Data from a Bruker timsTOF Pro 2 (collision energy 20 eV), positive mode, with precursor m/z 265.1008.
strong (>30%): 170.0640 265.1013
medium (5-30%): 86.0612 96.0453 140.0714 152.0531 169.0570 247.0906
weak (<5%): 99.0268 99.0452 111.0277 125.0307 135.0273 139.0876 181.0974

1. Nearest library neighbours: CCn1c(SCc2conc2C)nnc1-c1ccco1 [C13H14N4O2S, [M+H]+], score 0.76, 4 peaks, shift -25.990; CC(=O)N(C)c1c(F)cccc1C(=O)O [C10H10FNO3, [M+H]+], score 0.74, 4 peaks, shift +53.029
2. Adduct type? [M+H]+
3. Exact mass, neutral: 264.0932
4. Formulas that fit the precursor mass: C13H16N2O2S (+1.0 ppm), C21H12 (-1.4 ppm), C18H13FO (-5.8 ppm), C9H16N2O7 (-8.4 ppm); 23 CHNOPSFCl formulas within 10 ppm
5. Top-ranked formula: C13H16N2O2S
6. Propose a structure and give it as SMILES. N#CCCCC(=O)N1CCOC(c2cccs2)C1
